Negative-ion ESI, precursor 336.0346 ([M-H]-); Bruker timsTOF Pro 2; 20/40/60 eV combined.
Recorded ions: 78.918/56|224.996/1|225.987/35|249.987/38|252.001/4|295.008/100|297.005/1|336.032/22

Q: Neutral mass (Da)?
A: 337.0426
Q: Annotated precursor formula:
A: C14H15BrN3O2-
Q: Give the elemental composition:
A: C14H16BrN3O2
Q: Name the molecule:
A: 4-bromo-2,5-dimethyl-N-[1-(3-methyl-1,2,4-oxadiazol-5-yl)ethyl]benzamide
Q: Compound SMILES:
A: Cc1cc(Br)c(C)cc1C(=O)NC(C)c1nc(C)no1
